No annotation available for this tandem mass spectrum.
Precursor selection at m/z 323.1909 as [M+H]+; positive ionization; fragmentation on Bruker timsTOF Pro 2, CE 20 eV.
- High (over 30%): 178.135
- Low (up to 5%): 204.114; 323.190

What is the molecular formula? C16H26N4OS. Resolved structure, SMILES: CCC(CSC)NC(=O)N1CCN(Cc2ccccn2)CC1.
